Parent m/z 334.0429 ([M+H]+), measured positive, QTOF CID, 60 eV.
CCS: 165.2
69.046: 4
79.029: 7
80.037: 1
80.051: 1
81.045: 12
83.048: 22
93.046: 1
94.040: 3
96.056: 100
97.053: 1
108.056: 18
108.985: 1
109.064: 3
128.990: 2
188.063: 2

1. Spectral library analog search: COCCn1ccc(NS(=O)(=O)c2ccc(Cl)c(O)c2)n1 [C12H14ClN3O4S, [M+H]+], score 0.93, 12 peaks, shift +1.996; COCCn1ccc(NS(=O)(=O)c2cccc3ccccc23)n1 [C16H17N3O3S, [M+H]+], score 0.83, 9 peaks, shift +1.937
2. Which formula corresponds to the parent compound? C12H13ClFN3O3S
3. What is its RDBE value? 7
4. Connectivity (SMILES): COCCn1ccc(NS(=O)(=O)c2cc(F)ccc2Cl)n1
